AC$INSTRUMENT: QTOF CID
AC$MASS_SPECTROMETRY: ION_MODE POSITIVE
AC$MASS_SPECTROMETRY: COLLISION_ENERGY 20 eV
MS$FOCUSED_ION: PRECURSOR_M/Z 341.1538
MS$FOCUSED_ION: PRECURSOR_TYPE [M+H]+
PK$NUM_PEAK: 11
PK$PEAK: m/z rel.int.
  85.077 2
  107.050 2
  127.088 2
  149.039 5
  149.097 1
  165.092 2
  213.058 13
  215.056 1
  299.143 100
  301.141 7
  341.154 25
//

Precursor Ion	C16H25N2O4S+
Neutral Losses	C2H2O (ketene) to 299.143
Formula	C16H24N2O4S
Rdbe	6
Groups	amide, methoxy, sulfonamide, benzene ring, piperazine
Smiles	COc1ccc(C(C)C)cc1S(=O)(=O)N1CCN(C(C)=O)CC1
